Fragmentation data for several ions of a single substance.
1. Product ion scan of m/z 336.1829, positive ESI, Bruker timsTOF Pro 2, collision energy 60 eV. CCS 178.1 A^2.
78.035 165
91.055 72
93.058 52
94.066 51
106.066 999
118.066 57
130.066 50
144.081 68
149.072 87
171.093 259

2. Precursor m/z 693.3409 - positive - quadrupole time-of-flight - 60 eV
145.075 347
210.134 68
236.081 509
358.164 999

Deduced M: 335.1756 from 336.1829 as [M+H]+, 335.1758 from 693.3409 as [2M+Na]+.
Formula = C19H21N5O
Fragments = from the [M+H]+ precursor, 171.093 C11H11N2+; 149.072 C8H9N2O+; 106.066 C7H8N+; 91.055 C7H7+; 78.035 C5H4N+
Smiles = c1cccc(-n2ccc(CCNC(=O)NCCc3ccccn3)n2)c1
Name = 3-[2-(1-phenyl-1H-pyrazol-3-yl)ethyl]-1-[2-(pyridin-2-yl)ethyl]urea
